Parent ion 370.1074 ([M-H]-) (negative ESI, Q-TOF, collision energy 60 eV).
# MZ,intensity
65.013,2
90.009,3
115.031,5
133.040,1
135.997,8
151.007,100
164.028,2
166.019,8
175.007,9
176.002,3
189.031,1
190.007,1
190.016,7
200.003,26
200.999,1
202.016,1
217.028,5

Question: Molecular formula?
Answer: C18H18ClN5O2
Question: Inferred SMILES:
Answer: CC1(C)OCC2CC21NC(=O)Nc1ccn(-c2ccc(Cl)cc2C#N)n1
